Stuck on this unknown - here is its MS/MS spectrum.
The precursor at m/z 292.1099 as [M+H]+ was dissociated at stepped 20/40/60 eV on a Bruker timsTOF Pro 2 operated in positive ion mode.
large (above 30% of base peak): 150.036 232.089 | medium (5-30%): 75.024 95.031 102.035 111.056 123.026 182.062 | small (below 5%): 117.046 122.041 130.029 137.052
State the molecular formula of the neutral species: C14H14FN3O3
Give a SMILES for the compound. N(Cc1nnc(C2CC2)o1)c1cccc(F)c1C(=O)OC
